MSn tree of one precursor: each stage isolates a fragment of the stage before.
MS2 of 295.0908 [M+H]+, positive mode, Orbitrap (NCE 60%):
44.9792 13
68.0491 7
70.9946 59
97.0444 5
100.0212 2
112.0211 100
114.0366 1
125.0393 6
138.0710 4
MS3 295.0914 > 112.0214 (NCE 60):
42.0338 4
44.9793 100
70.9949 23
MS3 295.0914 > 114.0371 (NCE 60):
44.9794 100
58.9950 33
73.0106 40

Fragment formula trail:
C14H16FN2O2S+ -(C9H10FNO2)-> C5H6NS+
C14H16FN2O2S+ -(C9H8FNO2)-> C5H8NS+
Molecular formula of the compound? C14H15FN2O2S
SMILES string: Cc1ncc(CN(C)C(C(=O)O)c2ccccc2F)s1
